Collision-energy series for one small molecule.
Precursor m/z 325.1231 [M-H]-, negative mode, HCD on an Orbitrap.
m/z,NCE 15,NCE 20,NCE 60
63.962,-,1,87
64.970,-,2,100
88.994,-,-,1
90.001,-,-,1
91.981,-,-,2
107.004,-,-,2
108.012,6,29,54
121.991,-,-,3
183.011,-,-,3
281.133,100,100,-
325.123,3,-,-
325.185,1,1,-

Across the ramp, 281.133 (C14H21N2O2S-) is the base peak at the low end and 64.970 (HO2S-) at the high end.
Peak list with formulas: 281.133 C14H21N2O2S-; 108.012 C2H6NO2S-; 64.970 HO2S-; 63.962 O2S-
What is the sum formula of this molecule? C15H22N2O4S
SMILES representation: CCNS(=O)(=O)C1CCN(C(C(=O)O)c2ccccc2C)C1
